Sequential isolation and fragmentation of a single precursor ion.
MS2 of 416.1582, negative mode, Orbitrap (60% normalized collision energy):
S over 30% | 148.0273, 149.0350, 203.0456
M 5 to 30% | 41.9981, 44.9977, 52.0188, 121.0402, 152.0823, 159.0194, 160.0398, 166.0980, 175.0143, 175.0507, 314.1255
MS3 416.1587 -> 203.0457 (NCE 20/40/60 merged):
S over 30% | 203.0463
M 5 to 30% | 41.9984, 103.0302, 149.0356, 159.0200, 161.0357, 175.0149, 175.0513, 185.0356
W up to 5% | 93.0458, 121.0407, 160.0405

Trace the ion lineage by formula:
C19H22N5O6- -(C9H15N3O3)-> C10H7N2O3-
How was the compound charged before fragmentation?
[M+HCOO]-
Empirical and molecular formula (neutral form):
C18H21N5O4
Translate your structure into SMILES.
Cc1noc(C2CCN(C(=O)Nc3ccc4c(c3)NC(=O)C(C)O4)CC2)n1
